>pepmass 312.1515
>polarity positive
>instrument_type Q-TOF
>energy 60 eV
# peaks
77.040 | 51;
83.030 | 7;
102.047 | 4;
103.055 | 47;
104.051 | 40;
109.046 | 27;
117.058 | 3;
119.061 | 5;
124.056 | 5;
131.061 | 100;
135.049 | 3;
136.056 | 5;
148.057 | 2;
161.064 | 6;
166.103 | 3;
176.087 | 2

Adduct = [M+H]+
Neutral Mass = 311.1434
Candidate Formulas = C18H18FN3O (+2.7 ppm), C10H19F6N3O (+3.2 ppm), C21H17N3 (+6.4 ppm); 28 CHNOPSFCl formulas within 10 ppm
Formula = C18H18FN3O
Precursor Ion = C18H19FN3O+
Fragments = 161.064 C10H8FN+, 136.056 C8H7FN+, 109.046 C7H6F+
Groups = amide; benzene ring; pyrazole; aryl fluoride
Smiles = Cc1ccc(F)cc1NC(=O)C(C)Cn1ncc2ccccc21
